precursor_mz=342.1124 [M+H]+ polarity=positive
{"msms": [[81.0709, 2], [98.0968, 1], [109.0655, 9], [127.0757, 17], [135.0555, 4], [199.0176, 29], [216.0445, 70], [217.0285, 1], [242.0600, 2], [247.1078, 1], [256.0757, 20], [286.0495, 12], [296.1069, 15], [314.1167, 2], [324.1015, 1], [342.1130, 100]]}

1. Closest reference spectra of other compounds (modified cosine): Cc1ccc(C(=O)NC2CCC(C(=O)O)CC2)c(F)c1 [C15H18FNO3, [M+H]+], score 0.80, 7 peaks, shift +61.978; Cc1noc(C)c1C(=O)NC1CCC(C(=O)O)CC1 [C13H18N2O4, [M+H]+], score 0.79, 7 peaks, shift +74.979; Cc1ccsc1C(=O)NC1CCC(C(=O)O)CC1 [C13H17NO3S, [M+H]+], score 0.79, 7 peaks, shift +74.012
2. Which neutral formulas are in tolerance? C14H19N3O5S (+1.7 ppm), C9H17ClF5N5O (+2.8 ppm), C10H20F5N3S2 (+9.5 ppm); 74 CHNOPSFCl formulas within 10 ppm
3. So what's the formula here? C14H19N3O5S
4. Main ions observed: 296.1069 C13H18N3O3S+, 286.0495 C10H12N3O5S+, 256.0757 C10H14N3O3S+, 216.0445 C7H10N3O3S+, 199.0176 C7H7N2O3S+, 127.0757 C7H11O2+, 109.0655 C7H9O+
5. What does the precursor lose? CH2O2 (formic acid (or H2O + CO)) to 296.1069
6. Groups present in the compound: lactone; amide; sulfonamide; pyridine
7. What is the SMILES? CNS(=O)(=O)c1ccc(C(=O)NC2(C)CC(C)(C)OC2=O)cn1
8. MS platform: Bruker timsTOF Pro 2
9. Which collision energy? 20 eV
10. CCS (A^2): 185.1
